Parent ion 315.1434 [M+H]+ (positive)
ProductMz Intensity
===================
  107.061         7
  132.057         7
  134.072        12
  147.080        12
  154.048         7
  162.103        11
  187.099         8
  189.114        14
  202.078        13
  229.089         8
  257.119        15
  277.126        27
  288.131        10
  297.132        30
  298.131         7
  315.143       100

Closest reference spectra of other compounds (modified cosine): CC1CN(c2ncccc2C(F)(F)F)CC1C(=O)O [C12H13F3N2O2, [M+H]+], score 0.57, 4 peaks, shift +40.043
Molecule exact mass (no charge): 314.1354
State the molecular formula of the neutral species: C14H17F3N4O
What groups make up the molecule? alcohol; nitrile; pyrrolidine; trifluoromethyl
In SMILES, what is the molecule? CCc1nnc(N2CCC(O)(C(F)(F)F)C2)c(C#N)c1CC
Identify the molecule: 5,6-diethyl-3-[3-hydroxy-3-(trifluoromethyl)pyrrolidin-1-yl]pyridazine-4-carbonitrile
MS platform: Bruker timsTOF Pro 2
CE: 40 eV
CCS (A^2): 170.8
